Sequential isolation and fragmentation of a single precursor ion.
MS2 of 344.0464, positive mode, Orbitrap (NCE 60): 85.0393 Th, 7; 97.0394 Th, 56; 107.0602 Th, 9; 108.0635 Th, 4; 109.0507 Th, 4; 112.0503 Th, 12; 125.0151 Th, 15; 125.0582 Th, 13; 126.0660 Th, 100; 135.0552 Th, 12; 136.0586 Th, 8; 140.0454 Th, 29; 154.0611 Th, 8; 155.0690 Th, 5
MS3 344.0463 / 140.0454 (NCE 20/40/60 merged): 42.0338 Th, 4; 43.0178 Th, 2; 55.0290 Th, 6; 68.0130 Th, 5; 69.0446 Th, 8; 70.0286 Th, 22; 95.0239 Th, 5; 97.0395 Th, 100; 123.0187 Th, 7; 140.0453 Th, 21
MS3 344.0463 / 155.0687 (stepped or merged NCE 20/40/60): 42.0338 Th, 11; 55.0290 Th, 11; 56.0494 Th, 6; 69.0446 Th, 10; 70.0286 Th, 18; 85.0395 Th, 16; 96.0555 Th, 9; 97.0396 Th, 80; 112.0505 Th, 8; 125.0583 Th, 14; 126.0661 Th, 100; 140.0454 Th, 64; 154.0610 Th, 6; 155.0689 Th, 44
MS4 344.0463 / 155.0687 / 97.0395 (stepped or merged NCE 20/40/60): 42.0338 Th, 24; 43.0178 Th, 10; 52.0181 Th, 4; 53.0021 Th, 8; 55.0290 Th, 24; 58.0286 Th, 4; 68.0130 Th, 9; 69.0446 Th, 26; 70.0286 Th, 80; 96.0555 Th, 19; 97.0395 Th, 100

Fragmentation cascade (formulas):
C13H15ClN3O4S+, minus C8H9ClO2S gives C5H6N3O2+
C13H15ClN3O4S+, minus C7H6ClO2S gives C6H9N3O2+, minus C2H4NO gives C4H5N2O+
1. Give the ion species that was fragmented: [M+H]+
2. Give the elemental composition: C13H14ClN3O4S
3. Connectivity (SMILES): COc1ncc(NS(=O)(=O)Cc2cccc(Cl)c2)c(OC)n1
4. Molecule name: 1-(3-chlorophenyl)-N-(2,4-dimethoxypyrimidin-5-yl)methanesulfonamide
